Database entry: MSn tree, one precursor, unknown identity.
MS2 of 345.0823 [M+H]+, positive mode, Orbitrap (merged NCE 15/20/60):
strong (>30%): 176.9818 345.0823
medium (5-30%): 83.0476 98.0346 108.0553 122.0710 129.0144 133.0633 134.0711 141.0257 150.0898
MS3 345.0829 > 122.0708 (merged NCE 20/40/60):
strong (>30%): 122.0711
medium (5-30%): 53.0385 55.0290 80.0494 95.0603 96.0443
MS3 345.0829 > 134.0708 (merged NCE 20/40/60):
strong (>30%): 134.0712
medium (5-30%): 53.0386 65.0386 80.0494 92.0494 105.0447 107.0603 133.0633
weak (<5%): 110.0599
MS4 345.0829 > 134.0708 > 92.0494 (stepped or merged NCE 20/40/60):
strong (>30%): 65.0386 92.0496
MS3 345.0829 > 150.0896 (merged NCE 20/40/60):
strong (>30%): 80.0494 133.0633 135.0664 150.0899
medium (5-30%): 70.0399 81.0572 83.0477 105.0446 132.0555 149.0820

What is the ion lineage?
C13H15F2N4O3S+ -(C7H7F2NO3S)-> C6H8N3+
C13H15F2N4O3S+ -(C6H7F2NO3S)-> C7H8N3+ -(CH2N2)-> C6H6N+
C13H15F2N4O3S+ -(C6H5F2O3S)-> C7H10N4+
FORMULA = C13H14F2N4O3S
SMILES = O=S(=O)(NCC1CCC(c2ncn[nH]2)O1)c1ccc(F)cc1F
